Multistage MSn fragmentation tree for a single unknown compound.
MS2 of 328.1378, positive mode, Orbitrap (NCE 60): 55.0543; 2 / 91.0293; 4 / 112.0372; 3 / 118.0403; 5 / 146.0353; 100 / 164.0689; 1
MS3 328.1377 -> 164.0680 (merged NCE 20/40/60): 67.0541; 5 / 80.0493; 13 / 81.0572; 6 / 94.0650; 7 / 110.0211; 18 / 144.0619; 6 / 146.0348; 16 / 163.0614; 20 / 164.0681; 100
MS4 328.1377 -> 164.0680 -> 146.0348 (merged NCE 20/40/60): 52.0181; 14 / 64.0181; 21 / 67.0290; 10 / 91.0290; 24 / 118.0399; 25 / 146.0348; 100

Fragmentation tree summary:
C14H17F3N5O+ -(C7H8N4O)-> C7H9F3N+ -(H4N)-> C7H5F3+
- Give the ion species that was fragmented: [M+H]+
- Elemental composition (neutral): C14H16F3N5O
- Identify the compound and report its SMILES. O=C(NC1CCN(CC(F)(F)F)CC1)c1cnn2ccncc12
